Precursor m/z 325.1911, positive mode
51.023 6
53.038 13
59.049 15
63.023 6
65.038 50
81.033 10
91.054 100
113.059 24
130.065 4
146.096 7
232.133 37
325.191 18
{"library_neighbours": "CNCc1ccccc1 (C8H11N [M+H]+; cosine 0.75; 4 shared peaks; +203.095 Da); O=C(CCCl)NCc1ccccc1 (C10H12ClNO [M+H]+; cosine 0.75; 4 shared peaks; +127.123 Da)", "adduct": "[M+H]+", "neutral_mass": "324.1838", "candidate_formulas": "C20H24N2O2 (+0.1 ppm), C11H26FN6O2P (-0.2 ppm), C13H24N8S (-2.0 ppm), C15H25ClN6 (+2.8 ppm); 14 CHNOPSFCl formulas within 5 ppm", "formula": "C20H24N2O2", "smiles": "c1ccc(NC2(C(=O)OC)CCN(Cc3ccccc3)CC2)cc1", "instrument": "Orbitrap ID-X, MSn scans merged into one pseudo-MS2", "collision_energy": "NCE 20/30/40/60 merged"}
